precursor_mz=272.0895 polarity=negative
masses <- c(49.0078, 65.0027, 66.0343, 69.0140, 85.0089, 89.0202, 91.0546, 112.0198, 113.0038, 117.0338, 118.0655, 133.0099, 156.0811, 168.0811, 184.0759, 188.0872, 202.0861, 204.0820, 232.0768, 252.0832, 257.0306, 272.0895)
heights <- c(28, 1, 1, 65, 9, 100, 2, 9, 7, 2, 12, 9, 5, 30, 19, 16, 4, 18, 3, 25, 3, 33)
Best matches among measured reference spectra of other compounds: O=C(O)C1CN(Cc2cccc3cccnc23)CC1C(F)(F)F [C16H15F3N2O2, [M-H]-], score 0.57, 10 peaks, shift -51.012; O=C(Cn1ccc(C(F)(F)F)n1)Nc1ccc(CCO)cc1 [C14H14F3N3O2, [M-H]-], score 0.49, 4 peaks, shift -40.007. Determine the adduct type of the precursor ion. [M-H]-. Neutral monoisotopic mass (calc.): 273.0977. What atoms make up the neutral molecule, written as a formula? C13H14F3NO2. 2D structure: O=C(O)C1CN(Cc2ccccc2)CC1C(F)(F)F. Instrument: Orbitrap ID-X. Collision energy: 30% (normalized).
